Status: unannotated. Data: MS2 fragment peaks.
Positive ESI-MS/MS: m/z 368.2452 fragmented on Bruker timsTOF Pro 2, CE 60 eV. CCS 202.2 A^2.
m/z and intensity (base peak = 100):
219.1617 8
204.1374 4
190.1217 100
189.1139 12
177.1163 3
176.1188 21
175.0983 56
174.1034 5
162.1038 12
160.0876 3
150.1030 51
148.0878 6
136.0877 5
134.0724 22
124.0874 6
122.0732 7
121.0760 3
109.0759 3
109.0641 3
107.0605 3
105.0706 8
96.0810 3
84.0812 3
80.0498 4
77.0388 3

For [M+H]+ the neutral molecule weighs 368.2452 - 1.0073 = 367.2379.
formula_candidates=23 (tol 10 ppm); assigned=C21H29N5O; error=+1.9 ppm; rdbe=10
Identify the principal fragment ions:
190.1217 C12H16NO+, loss of C9H14N4
176.1188 C10H14N3+, loss of C11H16N2O
175.0983 C9H11N4+, loss of C12H19NO
150.1030 C8H12N3+, loss of C13H18N2O
134.0724 C7H8N3+, loss of C14H22N2O
Q: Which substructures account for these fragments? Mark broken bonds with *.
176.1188 *CCN(CC*)c1cc(C2CC2)n[nH]1
175.0983 *c1cc(N2CCN(C(*)C)CC2)[nH]n1
Candidate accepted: Cc1ccccc1CNC(=O)C(C)N1CCN(c2cc(C3CC3)n[nH]2)CC1, C21H29N5O.
